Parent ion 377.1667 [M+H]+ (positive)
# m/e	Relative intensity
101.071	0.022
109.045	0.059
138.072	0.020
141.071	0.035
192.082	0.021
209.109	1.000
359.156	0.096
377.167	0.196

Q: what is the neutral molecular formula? C23H21FN2O2
Major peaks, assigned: 359.156 C23H20FN2O+; 209.109 C11H14FN2O+; 109.045 C7H6F+
Canonical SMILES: O=C(Cc1ccc2ccccc2c1)NC1CCN(Cc2ccc(F)cc2)C1=O
Which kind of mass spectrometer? Bruker timsTOF Pro 2
Collision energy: 20 eV
Collision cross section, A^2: 194.8
